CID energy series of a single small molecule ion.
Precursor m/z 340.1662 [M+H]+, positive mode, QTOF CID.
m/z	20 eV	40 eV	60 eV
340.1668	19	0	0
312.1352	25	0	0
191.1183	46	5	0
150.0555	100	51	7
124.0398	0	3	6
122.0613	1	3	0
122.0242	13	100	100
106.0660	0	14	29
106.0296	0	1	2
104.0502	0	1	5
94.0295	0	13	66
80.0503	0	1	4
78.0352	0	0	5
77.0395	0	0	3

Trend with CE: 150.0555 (C8H8NO2+) dominant early, 122.0242 (C6H4NO2+) dominant late.
Which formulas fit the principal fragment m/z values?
312.1352 C17H18N3O3+, 191.1183 C11H15N2O+, 150.0555 C8H8NO2+, 122.0242 C6H4NO2+, 106.0660 C7H8N+, 94.0295 C5H4NO+
So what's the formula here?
C19H21N3O3
Please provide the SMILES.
CCOc1ncccc1C(=O)N(C)C1CCN(c2ccccc2)C1=O
